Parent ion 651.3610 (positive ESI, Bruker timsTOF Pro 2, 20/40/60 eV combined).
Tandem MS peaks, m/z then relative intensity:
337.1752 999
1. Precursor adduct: [2M+Na]+
2. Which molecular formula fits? C16H22N6O
